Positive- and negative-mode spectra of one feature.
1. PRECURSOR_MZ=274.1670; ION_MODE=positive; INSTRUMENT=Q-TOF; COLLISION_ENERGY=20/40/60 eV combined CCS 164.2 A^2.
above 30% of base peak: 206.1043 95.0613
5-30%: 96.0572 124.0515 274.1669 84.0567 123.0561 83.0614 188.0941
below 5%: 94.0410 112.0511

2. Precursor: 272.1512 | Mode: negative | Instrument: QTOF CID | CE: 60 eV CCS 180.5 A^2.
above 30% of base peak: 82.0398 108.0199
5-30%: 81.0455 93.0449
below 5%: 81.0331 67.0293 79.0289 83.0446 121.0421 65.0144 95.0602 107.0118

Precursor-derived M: 273.1597 from 274.1670 as [M+H]+, 273.1585 from 272.1512 as [M-H]-.
What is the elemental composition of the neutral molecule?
C14H19N5O
Annotate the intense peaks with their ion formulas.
from the [M+H]+ precursor, 206.1043 C9H12N5O+; 124.0515 C5H6N3O+; 96.0572 C4H6N3+; 95.0613 C5H7N2+; 84.0567 C3H6N3+
Candidate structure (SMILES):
c1cnn(C2CCCC2)c1NC(=O)Cn1cc(C)cn1
Name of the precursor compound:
N-(1-cyclopentyl-1H-pyrazol-5-yl)-2-(4-methyl-1H-pyrazol-1-yl)acetamide
